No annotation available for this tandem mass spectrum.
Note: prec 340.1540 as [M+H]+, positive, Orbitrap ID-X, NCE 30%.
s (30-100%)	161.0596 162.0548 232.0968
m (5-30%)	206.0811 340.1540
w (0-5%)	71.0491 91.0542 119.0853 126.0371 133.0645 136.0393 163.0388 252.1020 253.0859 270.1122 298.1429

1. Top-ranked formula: C20H21NO4
2. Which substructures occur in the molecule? amide, ketone, methoxy, benzene ring
3. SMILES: CCCC(=O)Nc1ccc2c(c1)C(=O)CC(c1ccc(OC)cc1)O2
